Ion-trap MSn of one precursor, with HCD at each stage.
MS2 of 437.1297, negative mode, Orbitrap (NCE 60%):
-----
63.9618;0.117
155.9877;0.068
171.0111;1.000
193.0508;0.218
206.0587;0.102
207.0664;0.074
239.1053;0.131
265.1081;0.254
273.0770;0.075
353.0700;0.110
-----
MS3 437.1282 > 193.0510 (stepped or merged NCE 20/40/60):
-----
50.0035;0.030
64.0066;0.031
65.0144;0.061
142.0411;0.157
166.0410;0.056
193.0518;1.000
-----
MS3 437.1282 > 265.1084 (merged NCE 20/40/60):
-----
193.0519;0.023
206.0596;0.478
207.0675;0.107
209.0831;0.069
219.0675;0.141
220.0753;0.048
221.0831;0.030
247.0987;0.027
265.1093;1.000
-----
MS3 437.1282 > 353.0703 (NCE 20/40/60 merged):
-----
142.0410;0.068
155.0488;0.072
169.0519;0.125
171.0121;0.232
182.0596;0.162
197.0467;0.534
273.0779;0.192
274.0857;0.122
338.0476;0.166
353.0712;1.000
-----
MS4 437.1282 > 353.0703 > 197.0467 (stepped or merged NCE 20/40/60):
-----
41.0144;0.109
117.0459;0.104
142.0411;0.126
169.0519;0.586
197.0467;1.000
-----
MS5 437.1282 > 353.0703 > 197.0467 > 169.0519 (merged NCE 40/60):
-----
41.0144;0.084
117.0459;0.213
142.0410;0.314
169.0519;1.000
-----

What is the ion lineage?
C22H21N4O4S- -(C7H8O3S)-> C15H13N4O-
C22H21N4O4S- -(C5H8O)-> C17H13N4O3S-
- Which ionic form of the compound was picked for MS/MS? [M-H]-
- What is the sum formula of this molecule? C22H22N4O4S
- What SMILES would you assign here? COc1ccc(S(=O)(=O)c2c(N)n(CC3CCCO3)c3nc4ccccc4nc23)cc1
